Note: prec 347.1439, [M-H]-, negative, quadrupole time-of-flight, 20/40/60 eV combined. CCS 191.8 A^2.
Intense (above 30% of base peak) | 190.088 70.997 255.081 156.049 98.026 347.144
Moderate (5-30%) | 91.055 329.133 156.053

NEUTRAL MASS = 348.1508
FORMULA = C18H24N2O3S
SMILES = COC(C)c1nc(C)c(C(=O)NC(C)C(O)Cc2ccccc2)s1
